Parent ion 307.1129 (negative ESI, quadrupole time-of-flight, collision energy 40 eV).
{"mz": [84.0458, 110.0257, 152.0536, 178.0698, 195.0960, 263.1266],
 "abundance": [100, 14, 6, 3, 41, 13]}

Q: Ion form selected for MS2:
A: [M-H]-
Q: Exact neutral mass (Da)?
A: 308.1195
Q: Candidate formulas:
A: C15H20N2O3S (+2.3 ppm), C13H17FN6S (-5.7 ppm), C10H18F2N6OS (-9.4 ppm), C15H17FN2O4 (+9.5 ppm); 40 CHNOPSFCl formulas within 10 ppm
Q: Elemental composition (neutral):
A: C15H20N2O3S
Q: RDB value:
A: 7
Q: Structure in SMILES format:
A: O=C(O)C1CC1C(=O)NCCCc1nc2c(s1)CCCC2
